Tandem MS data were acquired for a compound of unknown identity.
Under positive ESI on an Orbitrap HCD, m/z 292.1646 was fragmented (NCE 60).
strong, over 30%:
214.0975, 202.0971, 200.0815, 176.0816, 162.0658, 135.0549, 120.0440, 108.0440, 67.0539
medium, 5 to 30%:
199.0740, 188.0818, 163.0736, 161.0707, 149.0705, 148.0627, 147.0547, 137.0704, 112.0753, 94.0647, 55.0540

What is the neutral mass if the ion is [M+H]+? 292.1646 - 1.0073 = 291.1573 Da.
Formula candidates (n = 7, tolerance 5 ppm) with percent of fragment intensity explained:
C9H22N7O2P +0.2 ppm, 58%
C8H18FN9O2 +2.0 ppm, 64%
C15H21N3O3 -3.3 ppm, 76%
Preferred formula C15H21N3O3 -- -3.3 ppm, RDBE 7, strongest fragment support.
Formulas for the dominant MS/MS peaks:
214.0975 C12H12N3O+, loss of C3H10O2
202.0971 C11H12N3O+, loss of C4H10O2
200.0815 C11H10N3O+, loss of C4H12O2
188.0818 C10H10N3O+, loss of C5H12O2
176.0816 C9H10N3O+, loss of C6H12O2
162.0658 C8H8N3O+, loss of C7H14O2
135.0549 C7H7N2O+, loss of C8H15NO2
108.0440 C6H6NO+, loss of C9H16N2O2
67.0539 C5H7+, loss of C10H15N3O3
Annotated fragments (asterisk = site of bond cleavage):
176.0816 *CNc1cc(C)nc2onc(C)c12
162.0658 *Nc1cc(C)nc2onc(C)c12
We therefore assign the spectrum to COC1(CNc2cc(C)nc3onc(C)c23)CCOCC1, a compound of formula C15H21N3O3.
